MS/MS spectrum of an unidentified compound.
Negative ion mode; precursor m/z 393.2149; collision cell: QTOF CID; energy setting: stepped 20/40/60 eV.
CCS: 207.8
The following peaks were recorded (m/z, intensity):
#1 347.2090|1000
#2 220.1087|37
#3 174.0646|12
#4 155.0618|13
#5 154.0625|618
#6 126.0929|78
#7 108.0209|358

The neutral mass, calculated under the [M+HCOO]- assumption, is 393.2149 - 44.9982 = 348.2167 Da.
Of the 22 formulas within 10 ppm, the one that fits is C18H28N4O3 (+1.6 ppm, RDBE 7).
Candidate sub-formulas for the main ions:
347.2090 C18H27N4O3-, loss of formic acid from the adduct (CH2O2)
220.1087 C11H14N3O2-, loss of C8H15NO3
154.0625 C6H8N3O2-, loss of C13H21NO3
126.0929 C7H12NO-, loss of C12H17N3O4
108.0209 C4H2N3O-, loss of C15H27NO4
Which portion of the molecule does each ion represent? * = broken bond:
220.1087 *CCC(CC*)n1[nH]cc(C(=O)OCC)c1=N
154.0625 *n1[nH]cc(C(=O)OCC)c1=N
126.0929 *N(*)C(=O)C1CCCCC1
108.0209 *C(=O)c1c[nH]n(*)c1=N
Compound: ethyl 2-(1-cyclohexanecarbonylpiperidin-4-yl)-3-imino-2,3-dihydro-1H-pyrazole-4-carboxylate. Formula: C18H28N4O3. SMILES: CCOC(=O)c1c[nH]n(C2CCN(C(=O)C3CCCCC3)CC2)c1=N.
